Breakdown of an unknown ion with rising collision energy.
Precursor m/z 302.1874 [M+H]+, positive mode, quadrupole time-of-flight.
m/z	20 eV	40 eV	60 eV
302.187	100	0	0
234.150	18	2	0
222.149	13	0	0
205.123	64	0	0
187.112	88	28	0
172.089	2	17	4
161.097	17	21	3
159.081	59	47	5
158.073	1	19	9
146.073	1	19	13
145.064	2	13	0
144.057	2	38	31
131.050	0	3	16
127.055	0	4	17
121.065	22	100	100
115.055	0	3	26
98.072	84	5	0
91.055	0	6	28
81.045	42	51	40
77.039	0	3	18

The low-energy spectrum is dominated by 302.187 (C17H24N3O2+), the high-energy spectrum by 121.065 (C8H9O+).
Question: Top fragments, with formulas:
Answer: 234.150 C14H20NO2+; 222.149 C13H20NO2+; 205.123 C13H17O2+; 187.112 C13H15O+; 161.097 C11H13O+; 159.081 C11H11O+; 146.073 C8H8N3+; 131.050 C9H7O+
Question: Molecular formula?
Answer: C17H23N3O2
Question: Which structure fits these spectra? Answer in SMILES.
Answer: COc1ccc(C2(CNCc3ncc[nH]3)CCOCC2)cc1
